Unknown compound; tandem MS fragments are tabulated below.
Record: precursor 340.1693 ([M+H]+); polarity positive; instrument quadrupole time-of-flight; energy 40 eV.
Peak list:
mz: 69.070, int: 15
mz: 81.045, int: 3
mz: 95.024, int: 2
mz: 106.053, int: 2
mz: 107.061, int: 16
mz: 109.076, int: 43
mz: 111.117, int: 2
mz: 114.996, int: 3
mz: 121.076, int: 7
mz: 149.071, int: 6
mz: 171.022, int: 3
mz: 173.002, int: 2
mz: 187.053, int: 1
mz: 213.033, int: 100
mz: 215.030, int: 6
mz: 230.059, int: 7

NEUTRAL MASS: 339.1617
PRECURSOR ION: C16H26N3O3S+
FRAGMENTS: 230.059 C8H12N3O3S+, 171.022 C6H7N2O2S+, 109.076 C6H9N2+, 107.061 C6H7N2+, 69.070 C5H9+
FORMULA: C16H25N3O3S
RDBE: 6
GROUPS: amide; sulfone; imidazole; long alkyl chain
SMILES: O=C(CS(=O)(=O)c1nccn1C1CC1)NC1CCCCCCC1
